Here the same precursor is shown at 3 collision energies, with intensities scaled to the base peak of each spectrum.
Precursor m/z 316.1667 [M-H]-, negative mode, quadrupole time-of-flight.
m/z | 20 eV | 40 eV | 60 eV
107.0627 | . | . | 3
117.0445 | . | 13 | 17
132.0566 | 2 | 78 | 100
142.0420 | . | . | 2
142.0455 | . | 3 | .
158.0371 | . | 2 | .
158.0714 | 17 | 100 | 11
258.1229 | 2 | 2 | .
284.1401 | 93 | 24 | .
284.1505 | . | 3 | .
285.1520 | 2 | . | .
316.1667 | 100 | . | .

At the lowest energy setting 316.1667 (C17H22N3O3-) is the base peak; at the highest, 132.0566 (C7H6N3-) is.
Key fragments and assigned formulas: 284.1401 C16H18N3O2-, 158.0714 C9H8N3-, 132.0566 C7H6N3-, 117.0445 C7H5N2-. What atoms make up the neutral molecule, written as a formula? C17H23N3O3. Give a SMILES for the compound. COCCn1c(NC(=O)C2CCC(O)CC2)nc2ccccc21.
